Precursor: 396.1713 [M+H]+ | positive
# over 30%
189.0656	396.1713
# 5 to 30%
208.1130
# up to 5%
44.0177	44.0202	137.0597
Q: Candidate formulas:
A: C22H22FN3O3 (-1.3 ppm), C16H27ClF5NO2 (-2.6 ppm), C16H28Cl2FN5O (-3.7 ppm); 49 CHNOPSFCl formulas within 5 ppm
Q: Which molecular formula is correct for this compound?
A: C22H22FN3O3
Q: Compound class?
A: Organooxygen compounds / Carbonyl compounds
Q: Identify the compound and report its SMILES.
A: O=C(c1ccc(F)cc1)C1CCN(CCn2c(=O)[nH]c3ccccc3c2=O)CC1
Q: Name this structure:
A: Ketanserin
Q: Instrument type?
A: Orbitrap ID-X
Q: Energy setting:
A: NCE 20%
